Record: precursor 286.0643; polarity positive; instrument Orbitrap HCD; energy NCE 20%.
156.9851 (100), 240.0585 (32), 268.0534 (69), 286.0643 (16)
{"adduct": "[M+H]+", "formula": "C13H13ClFNO3", "precursor_ion": "C13H14ClFNO3+", "fragments": "268.0534 C13H12ClFNO2+; 240.0585 C12H12ClFNO+; 156.9851 C7H3ClFO+", "smiles": "O=C(O)C1CCCN(C(=O)c2c(F)cccc2Cl)C1"}
